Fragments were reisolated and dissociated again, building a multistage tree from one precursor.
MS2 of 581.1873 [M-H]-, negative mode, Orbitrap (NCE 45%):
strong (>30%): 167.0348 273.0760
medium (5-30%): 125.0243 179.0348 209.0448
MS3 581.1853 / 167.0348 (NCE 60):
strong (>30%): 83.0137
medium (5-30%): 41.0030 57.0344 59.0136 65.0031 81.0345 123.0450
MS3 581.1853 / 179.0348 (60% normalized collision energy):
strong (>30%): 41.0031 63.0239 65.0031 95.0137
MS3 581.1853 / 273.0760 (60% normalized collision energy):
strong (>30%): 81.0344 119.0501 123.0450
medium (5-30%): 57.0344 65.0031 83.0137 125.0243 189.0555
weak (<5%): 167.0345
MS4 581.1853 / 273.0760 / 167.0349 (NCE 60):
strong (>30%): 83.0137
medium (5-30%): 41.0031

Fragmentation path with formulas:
C27H33O14-, minus C19H26O10 gives C8H7O4-
C27H33O14-, minus C18H26O10 gives C9H7O4-
C27H33O14-, minus C12H20O9 gives C15H13O5-, minus C7H6O gives C8H7O4-
Question: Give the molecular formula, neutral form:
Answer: C27H34O14
Question: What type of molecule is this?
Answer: Phenylpropanoids and polyketides > Flavonoids > Flavonoid glycosides
Question: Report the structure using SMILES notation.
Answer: CC1OC(OC2C(Oc3cc(O)c(C(=O)CCc4ccc(O)cc4)c(O)c3)OC(CO)C(O)C2O)C(O)C(O)C1O
Question: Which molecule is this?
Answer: naringin dihydrochalcone
